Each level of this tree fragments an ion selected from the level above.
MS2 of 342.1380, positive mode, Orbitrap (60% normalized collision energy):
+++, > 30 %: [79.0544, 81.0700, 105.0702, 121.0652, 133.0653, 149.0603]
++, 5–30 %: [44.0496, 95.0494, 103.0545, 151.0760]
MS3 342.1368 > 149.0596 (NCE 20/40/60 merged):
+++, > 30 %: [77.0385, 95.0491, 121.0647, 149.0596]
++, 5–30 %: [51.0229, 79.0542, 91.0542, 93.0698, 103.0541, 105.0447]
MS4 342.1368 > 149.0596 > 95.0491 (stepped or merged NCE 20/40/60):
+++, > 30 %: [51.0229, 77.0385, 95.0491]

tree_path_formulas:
C16H24NO5S+ -(C7H15NO3S)-> C9H9O2+ -(C3H2O)-> C6H7O+
In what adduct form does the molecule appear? [M+H]+
Which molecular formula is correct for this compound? C16H23NO5S
Give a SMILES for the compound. Cc1cc(C(=O)O)cc(S(=O)(=O)N(C)CC2CCCOC2)c1C
